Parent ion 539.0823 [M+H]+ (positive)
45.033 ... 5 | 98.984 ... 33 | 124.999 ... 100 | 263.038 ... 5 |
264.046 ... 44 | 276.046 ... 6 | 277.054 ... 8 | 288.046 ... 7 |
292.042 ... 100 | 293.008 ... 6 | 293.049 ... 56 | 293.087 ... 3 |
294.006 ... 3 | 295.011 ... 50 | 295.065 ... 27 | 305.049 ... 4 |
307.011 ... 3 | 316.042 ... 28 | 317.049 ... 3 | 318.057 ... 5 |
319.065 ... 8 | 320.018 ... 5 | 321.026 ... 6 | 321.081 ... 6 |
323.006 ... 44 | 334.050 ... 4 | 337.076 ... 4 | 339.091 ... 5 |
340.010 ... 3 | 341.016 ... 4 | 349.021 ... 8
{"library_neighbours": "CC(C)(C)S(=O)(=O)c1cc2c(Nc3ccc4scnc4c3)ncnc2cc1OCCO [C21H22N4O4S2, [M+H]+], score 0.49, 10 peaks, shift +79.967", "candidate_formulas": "C18H20ClFN4O12 (0.0 ppm), C21H23N4O7PS2 (+0.8 ppm), C26H21Cl2N4O3P (+4.1 ppm); 378 CHNOPSFCl formulas within 5 ppm", "formula": "C21H23N4O7PS2", "fragments": "295.011 C14H7N4S2+; 293.049 C15H9N4OS+; 124.999 C2H6O4P+", "smiles": "C(C)(C)(C)S(=O)(=O)c1cc2c(Nc3ccc4scnc4c3)ncnc2cc1OCCOP(=O)(O)O", "instrument": "Orbitrap ID-X", "collision_energy": "60% (normalized)"}
